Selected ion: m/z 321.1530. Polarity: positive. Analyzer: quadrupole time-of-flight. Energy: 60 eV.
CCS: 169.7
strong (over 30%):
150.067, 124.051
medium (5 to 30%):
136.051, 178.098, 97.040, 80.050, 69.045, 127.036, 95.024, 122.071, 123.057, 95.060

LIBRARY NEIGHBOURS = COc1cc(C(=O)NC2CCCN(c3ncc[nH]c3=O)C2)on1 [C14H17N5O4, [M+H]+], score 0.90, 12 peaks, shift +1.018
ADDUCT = [M+H]+
NEUTRAL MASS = 320.1449
FORMULA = C16H18F2N4O
FRAGMENTS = 178.098 C9H12N3O+, 150.067 C7H8N3O+, 136.051 C6H6N3O+, 124.051 C5H6N3O+, 97.040 C4H5N2O+
GROUPS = secondary amine; benzene ring; piperidine; aryl fluoride
SMILES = O=c1[nH]ccnc1N1CCCC(NCc2cc(F)ccc2F)C1
